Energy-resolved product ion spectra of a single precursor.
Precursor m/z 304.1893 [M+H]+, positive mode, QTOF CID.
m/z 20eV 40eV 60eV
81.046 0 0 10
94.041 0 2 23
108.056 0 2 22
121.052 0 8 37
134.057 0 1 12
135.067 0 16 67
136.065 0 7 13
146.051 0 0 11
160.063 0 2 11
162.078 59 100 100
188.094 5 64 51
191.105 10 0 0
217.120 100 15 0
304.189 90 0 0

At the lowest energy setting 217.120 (C10H13N6+) is the base peak; at the highest, 162.078 (C7H8N5+) is.
Determine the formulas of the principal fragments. 217.120 C10H13N6+, 191.105 C8H11N6+, 188.094 C9H10N5+, 162.078 C7H8N5+, 160.063 C7H6N5+, 121.052 C5H5N4+, 81.046 C4H5N2+
So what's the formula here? C14H21N7O
SMILES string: CC(C)NC(=O)CN1CCN(c2nccn3cnnc23)CC1
